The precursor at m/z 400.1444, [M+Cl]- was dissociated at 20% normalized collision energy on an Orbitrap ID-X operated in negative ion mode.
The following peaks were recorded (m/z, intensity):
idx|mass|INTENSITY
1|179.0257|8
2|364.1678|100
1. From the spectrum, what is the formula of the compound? C18H24FN3O4
2. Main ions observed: 364.1678 C18H23FN3O4-; 179.0257 C8H4FN2O2-
3. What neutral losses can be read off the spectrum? ClH (hydrogen chloride) to 364.1678
4. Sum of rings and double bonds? 8
5. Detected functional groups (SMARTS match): amide; alcohol; urea; benzene ring; morpholine; aryl fluoride
6. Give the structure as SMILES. C1CCC(O)C(C2COCCN2C(=O)Nc2ccc(F)c(C(N)=O)c2)C1
